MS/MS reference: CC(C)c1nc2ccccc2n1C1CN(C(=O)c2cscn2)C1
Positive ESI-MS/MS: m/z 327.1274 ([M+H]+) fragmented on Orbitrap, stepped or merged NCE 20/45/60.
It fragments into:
[
(111.9849 51%) C4H2NOS+
(129.9953 100%)
(138.0101 3%)
(166.0414 5%)
(167.0271 6%) C7H7N2OS+
(187.1228 5%) C12H15N2+
(234.0569 2%)
(327.1272 64%) C17H19N4OS+
]
